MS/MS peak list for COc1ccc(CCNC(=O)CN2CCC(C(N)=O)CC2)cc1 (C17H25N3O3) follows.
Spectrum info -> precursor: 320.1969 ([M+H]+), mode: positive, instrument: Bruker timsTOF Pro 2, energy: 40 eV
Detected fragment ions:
**s, >30%** 141.103 [C7H13N2O+]; 124.076 [C7H10NO+]
**m, 5-30%** 96.081 [C6H10N+]; 98.061 [C5H8NO+]; 112.076 [C6H10NO+]; 135.081 [C9H11O+]
**w, <5%** 303.170 [C17H23N2O3+]; 95.073 [C6H9N+]
Ion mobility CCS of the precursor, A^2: 177.2
